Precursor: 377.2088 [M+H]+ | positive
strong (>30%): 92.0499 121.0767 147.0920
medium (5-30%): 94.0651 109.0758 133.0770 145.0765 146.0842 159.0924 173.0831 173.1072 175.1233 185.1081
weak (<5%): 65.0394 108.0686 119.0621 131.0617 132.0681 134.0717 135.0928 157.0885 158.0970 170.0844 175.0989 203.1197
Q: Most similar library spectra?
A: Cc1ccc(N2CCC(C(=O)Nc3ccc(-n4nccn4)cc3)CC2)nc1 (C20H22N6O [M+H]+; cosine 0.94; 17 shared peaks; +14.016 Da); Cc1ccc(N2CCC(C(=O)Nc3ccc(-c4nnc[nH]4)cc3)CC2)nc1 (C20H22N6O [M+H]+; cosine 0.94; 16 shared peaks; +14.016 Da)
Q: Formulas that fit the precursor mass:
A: C21H24N6O (+1.0 ppm), C15H29ClN6O3 (+6.8 ppm), C10H30ClFN10S (-8.8 ppm); 61 CHNOPSFCl formulas within 10 ppm
Q: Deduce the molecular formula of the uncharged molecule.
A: C21H24N6O
Q: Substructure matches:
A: amide; benzene ring; pyridine; piperidine
Q: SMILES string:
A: Cc1ccc(N2CCC(C(=O)Nc3ccc(-c4ncn(C)n4)cc3)CC2)nc1
Q: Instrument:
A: Bruker timsTOF Pro 2
Q: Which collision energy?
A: 60 eV
Q: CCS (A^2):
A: 196.2
